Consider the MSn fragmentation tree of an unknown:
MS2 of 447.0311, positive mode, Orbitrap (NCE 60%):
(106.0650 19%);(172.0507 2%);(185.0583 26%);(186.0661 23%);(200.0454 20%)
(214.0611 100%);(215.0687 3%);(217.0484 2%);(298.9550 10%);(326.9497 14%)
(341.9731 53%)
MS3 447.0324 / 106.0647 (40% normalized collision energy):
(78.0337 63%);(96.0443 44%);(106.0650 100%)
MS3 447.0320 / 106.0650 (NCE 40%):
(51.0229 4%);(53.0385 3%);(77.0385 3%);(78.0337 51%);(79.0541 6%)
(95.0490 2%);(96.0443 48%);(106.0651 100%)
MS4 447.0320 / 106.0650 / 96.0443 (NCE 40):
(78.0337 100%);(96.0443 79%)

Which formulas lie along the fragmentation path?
C18H16IN4O2+, minus C11H8IN3O2 gives C7H8N+
C18H16IN4O2+, minus C11H8IN3O2 gives C7H8N+
Question: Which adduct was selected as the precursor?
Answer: [M+H]+
Question: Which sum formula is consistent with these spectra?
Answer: C18H15IN4O2
Question: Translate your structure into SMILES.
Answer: c1ccc(C(C)n2c(=O)[nH]c3cnc4cc(I)c(OC)cc4c32)nc1
